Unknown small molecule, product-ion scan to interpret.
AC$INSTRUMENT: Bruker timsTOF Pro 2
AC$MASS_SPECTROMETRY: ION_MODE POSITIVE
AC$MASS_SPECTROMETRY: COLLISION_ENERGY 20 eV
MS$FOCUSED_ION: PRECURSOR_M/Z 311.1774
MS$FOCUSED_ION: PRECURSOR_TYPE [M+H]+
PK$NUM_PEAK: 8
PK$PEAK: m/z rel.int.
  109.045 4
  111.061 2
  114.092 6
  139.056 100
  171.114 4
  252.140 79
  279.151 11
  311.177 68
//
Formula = C16H23FN2O3
Name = 1-[(5-fluoro-2-methoxyphenyl)methyl]-2-(methoxymethyl)-N-methylpyrrolidine-2-carboxamide
Smiles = c1(F)ccc(OC)c(CN2CCCC2(COC)C(=O)NC)c1
